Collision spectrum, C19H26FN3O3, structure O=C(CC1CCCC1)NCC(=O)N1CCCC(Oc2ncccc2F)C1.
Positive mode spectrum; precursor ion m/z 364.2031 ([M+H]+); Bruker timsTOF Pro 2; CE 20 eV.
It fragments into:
| m/z | rel. int. |
|---|---|
| 84.081 | 100 |
| 168.103 | 6 |
| 197.109 | 9 |
| 251.175 | 3 |
| 364.204 | 9 |
Collision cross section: 181.7
